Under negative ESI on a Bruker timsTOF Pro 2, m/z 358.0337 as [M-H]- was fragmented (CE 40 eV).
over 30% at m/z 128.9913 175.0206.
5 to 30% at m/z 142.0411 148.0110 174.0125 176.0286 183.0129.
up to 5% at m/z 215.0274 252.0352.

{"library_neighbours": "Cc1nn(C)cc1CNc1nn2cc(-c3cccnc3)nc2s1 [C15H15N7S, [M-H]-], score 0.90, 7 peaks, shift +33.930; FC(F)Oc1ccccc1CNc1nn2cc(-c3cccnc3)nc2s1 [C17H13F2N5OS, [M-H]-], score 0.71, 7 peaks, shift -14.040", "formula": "C16H11ClFN5S", "fragments": "128.9913 C6H3ClF-", "rdbe": "13", "groups": "benzene ring; pyridine; imidazole; aryl fluoride; aryl chloride", "smiles": "Fc1cccc(Cl)c1CNc1nn2cc(-c3cccnc3)nc2s1"}
